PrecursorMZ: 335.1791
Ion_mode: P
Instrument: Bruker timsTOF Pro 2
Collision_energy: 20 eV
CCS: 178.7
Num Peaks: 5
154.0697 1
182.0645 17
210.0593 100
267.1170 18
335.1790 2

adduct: [M+H]+
formula: C18H26N2O2S
name: N-cyclopropyl-N-(1-cyclopropylethyl)-2-{2-oxo-2H,3H,4H,5H,6H,7H,8H-cyclohepta[d][1,3]thiazol-3-yl}acetamide
smiles: CC(C1CC1)N(C(=O)Cn1c2c(sc1=O)CCCCC2)C1CC1
